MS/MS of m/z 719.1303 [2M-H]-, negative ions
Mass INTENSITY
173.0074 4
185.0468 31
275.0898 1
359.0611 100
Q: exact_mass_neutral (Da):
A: 360.0692
Q: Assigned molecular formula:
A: C16H13FN4O3S
Q: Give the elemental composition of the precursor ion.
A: C32H25F2N8O6S2-
Q: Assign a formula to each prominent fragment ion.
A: 173.0074 C7H6FO2S-
Q: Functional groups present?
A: amide, sulfone, benzene ring, aryl fluoride
Q: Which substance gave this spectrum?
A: 2-fluoro-5-methanesulfonyl-N-[3-(4H-1,2,4-triazol-3-yl)phenyl]benzamide
Q: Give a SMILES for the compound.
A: CS(=O)(=O)c1ccc(F)c(C(=O)Nc2cccc(-c3nnc[nH]3)c2)c1
Q: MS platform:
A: Bruker timsTOF Pro 2
Q: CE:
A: 40 eV
Q: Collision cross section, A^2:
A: 265.0
